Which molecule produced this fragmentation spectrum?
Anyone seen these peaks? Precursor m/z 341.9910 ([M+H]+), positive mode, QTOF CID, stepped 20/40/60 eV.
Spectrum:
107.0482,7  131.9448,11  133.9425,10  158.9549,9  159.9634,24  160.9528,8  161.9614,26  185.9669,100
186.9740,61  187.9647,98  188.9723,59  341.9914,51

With [M+H]+ as the ion type, we get M = 341.9910 - 1.0073 = 340.9837.
Allowing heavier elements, C12H12BrN3O2S fits at +1.1 ppm (RDBE 8).
Fragment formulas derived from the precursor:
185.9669 C5H5BrN3+, loss of C7H8O2S
159.9634 C4H5BrN2+, loss of C8H8NO2S
158.9549 C4H4BrN2+, loss of C8H9NO2S
Fragmentation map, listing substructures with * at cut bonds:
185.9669 *N1CCn2ncc(Br)c21
159.9634 *Cn1ncc(Br)c1*
158.9549 *Cn1ncc(Br)c1*
Conclusion: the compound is Cc1cccc(S(=O)(=O)N2CCn3ncc(Br)c32)c1, formula C12H12BrN3O2S.
